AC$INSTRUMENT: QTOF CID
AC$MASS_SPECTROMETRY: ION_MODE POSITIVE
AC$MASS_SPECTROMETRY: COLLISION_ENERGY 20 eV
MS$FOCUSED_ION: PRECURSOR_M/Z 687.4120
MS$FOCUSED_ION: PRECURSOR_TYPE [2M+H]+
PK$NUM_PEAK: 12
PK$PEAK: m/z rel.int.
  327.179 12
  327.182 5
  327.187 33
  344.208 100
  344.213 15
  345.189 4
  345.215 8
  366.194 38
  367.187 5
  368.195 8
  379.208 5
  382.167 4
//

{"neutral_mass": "343.2008", "formula": "C18H25N5O2", "fragments": "344.208 C18H26N5O2+, 327.182 C18H23N4O2+", "rdbe": "9", "smiles": "Cn1nnc2cc(C(=O)N(CCC3CCCCC3)CC(N)=O)ccc21"}
